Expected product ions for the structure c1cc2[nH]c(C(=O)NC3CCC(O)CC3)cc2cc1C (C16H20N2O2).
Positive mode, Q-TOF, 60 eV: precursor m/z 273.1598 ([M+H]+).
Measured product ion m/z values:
Abundant, >30%	117.0584 [C8H7N+] / 103.0545
Less abundant, 5-30%	132.0810 [C9H10N+] / 130.0743 / 130.0656 [C9H8N+] / 105.0702 / 90.0469 / 90.0436 / 89.0391 / 81.0691 [C6H9+] / 79.0547 [C6H7+] / 77.0390 [C6H5+]
CCS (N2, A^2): 171.4
